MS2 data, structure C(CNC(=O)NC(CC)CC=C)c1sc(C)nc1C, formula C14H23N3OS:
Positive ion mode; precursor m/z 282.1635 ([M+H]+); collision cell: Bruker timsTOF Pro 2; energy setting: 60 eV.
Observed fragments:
65.040: 5% C5H5+
70.996: 8%
82.066: 3% C5H8N+
84.003: 3%
85.011: 6%
86.019: 6%
97.011: 5% C5H5S+
99.027: 14%
126.038: 59% C6H8NS+
127.046: 100% C6H9NS+
140.053: 20% C7H10NS+
183.059: 7% C8H11N2OS+
